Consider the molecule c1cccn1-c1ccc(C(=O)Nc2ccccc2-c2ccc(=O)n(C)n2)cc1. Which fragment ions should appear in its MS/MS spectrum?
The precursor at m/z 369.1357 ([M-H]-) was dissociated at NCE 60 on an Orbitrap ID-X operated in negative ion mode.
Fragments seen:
41.9979 ... 40 = CNO-
66.0342 ... 26 = C4H4N-
93.0337 ... 31
117.0448 ... 11
142.0650 ... 100 = C10H8N-
155.0364 ... 99
156.0315 ... 7
169.0405 ... 3
182.0345 ... 4 = C10H4N3O-
183.0310 ... 39
186.0547 ... 8
198.0419 ... 10 = C11H6N2O2-
198.0656 ... 18 = C11H8N3O-
212.0448 ... 10 = C11H6N3O2-
226.0604 ... 10 = C12H8N3O2-
307.0881 ... 5
325.0963 ... 5
